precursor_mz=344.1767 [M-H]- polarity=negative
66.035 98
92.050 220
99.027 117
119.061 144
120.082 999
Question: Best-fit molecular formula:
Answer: C22H23N3O
Question: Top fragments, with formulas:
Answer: 120.082 C8H10N-; 119.061 C7H7N2-; 92.050 C6H6N-; 66.035 C4H4N-
Question: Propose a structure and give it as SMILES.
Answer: Cc1ccc(NC(=O)N2CCn3cccc3C2c2ccccc2)cc1C
Question: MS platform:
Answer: Orbitrap ID-X
Question: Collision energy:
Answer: NCE 60
